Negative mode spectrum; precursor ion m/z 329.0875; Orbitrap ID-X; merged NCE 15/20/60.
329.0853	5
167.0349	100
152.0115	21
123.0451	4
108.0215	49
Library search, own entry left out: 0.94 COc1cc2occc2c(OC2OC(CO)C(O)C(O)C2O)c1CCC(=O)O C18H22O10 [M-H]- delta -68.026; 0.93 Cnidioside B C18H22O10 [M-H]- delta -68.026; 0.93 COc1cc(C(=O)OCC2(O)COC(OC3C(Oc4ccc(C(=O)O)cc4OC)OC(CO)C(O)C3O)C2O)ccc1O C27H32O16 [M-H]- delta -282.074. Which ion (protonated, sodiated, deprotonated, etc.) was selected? [M-H]-. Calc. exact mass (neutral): 330.0951. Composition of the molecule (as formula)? C14H18O9. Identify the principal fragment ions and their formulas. 167.0349 C8H7O4-, 152.0115 C7H4O4-, 123.0451 C7H7O2-, 108.0215 C6H4O2-. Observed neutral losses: C6H10O5 (an anhydrohexose) to 167.0349. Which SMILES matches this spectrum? COc1cc(C(=O)O)ccc1OC1OC(CO)C(O)C(O)C1O. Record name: VANILLIC ACID 4-BETA-D-GLUCOSIDE.
